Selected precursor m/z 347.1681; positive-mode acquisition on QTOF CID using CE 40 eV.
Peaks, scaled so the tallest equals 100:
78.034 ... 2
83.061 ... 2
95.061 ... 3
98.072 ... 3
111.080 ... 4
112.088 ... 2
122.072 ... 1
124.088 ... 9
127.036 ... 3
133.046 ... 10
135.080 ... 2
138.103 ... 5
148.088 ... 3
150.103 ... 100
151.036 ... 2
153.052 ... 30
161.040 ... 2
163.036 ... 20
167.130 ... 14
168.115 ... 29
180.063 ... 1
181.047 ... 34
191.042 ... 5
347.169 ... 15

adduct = [M+H]+
formula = C18H20F2N4O
smiles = CCc1nc2n(n1)CC(NC(=O)C1CC1c1ccc(F)c(F)c1)CC2
